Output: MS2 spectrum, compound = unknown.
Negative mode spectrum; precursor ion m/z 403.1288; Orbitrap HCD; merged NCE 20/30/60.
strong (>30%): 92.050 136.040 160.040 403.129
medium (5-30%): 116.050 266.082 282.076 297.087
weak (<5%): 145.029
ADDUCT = [M-H]-
FORMULA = C23H20N2O5
NAME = bentiromide
SMILES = O=C(O)c1ccc(NC(=O)C(Cc2ccc(O)cc2)NC(=O)c2ccccc2)cc1
